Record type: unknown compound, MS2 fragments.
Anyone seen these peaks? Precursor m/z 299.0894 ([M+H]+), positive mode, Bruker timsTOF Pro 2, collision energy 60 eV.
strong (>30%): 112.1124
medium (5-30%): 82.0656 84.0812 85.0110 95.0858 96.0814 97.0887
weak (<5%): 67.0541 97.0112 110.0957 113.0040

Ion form [M+H]+; neutral M computed as 299.0894 - 1.0073 = 298.0821.
Taking C13H18N2O2S2 from the 54 candidates at 10 ppm (+3.9 ppm error, RDBE 6).
Interpretation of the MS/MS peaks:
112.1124 C7H14N+, loss of C6H5NO2S2
97.0887 C6H11N+, loss of C7H8NO2S2
96.0814 C6H10N+, loss of C7H9NO2S2
95.0858 C7H11+, loss of C6H8N2O2S2
85.0110 C4H5S+, loss of C9H14N2O2S
84.0812 C5H10N+, loss of C8H9NO2S2; tetrahydropyridinium (piperidine type)
82.0656 C5H8N+, loss of C8H11NO2S2
Substructures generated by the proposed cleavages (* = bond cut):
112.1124 *C1N(*)CCCC1(C)C
97.0887 *CC(C)(C)C(*)C#N
96.0814 *CC(C)(C)C(*)C#N
85.0110 *c1csc(*)c1
Final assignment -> 3,3-dimethyl-1-[(4-methylthiophen-2-yl)sulfonyl]piperidine-2-carbonitrile, C13H18N2O2S2, Cc1csc(S(=O)(=O)N2CCCC(C)(C)C2C#N)c1
